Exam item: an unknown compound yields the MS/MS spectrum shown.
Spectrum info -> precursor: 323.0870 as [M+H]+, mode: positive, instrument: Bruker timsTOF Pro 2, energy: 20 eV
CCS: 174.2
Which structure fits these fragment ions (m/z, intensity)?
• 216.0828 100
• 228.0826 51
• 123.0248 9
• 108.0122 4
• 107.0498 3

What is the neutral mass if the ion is [M+H]+? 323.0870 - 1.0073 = 322.0797 Da.
Formula: C15H15FN2O3S, +3.0 ppm, RDBE 9 (one of 88 candidates at 10 ppm).
Product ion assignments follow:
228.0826 C14H11FNO+, loss of CH5NO2S
216.0828 C13H11FNO+, loss of C2H5NO2S
123.0248 C7H4FO+, loss of C8H12N2O2S
108.0122 C2H6NO2S+, loss of C13H10FNO
Putative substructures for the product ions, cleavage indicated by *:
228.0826 *Cc1ccc(NC(=O)c2ccccc2F)cc1
216.0828 *c1ccc(NC(=O)c2ccccc2F)cc1
123.0248 *C(=O)c1ccccc1F
108.0122 *CNS(C)(=O)=O
So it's CS(=O)(=O)NCc1ccc(NC(=O)c2ccccc2F)cc1, which fits C15H15FN2O3S.
